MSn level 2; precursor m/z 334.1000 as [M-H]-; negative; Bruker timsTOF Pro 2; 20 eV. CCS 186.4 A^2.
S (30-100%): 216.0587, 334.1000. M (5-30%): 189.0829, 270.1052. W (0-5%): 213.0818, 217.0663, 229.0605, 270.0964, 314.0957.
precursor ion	C16H14F2N3O3-
fragments	270.1052 C15H13FN3O-
formula	C16H15F2N3O3
rdbe	10
smiles	Cn1cc(C(=O)N2CCC(C(=O)O)C2)c(-c2ccc(F)cc2F)n1
